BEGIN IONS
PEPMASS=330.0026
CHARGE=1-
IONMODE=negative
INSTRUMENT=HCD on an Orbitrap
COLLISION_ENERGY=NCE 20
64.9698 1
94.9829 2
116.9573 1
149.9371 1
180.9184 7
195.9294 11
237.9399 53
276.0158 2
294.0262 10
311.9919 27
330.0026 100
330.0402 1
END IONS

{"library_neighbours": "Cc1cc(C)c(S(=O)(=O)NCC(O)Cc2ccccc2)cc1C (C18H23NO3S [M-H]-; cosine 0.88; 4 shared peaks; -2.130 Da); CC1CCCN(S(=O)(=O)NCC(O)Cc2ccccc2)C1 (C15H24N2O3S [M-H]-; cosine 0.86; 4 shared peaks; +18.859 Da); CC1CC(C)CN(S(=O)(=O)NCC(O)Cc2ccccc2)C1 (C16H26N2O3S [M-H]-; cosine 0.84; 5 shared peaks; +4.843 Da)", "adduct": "[M-H]-", "formula": "C13H14ClNO3S2", "smiles": "O=S(=O)(NCC(O)Cc1ccccc1)c1ccc(Cl)s1"}
